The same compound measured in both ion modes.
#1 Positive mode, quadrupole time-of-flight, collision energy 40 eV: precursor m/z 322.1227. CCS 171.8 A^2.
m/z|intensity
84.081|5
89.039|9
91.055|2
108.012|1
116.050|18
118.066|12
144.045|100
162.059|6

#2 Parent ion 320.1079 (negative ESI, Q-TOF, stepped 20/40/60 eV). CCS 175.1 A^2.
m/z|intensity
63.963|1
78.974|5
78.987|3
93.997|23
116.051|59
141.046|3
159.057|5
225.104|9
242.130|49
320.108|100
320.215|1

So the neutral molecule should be 321.1154 from 322.1227 as [M+H]+, 321.1152 from 320.1079 as [M-H]-.
{"formula": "C15H19N3O3S", "fragments": "from the [M-H]- precursor, 242.130 C14H16N3O-; 225.104 C14H13N2O-; 159.057 C9H7N2O-; 116.051 C8H6N-; 93.997 CH4NO2S-", "smiles": "CS(=O)(=O)N1CCCC(NC(=O)c2cc3ccccc3[nH]2)C1"}
